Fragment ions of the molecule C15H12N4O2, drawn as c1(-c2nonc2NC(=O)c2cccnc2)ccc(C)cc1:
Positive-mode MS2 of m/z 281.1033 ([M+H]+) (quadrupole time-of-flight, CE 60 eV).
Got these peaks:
76.0186; 4
78.0343; 73
79.0420; 100
93.0456; 2
103.0300; 30
105.0455; 48
106.0293; 5
121.0406; 4
131.0248; 12
148.0515; 22
Collision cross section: 172.8
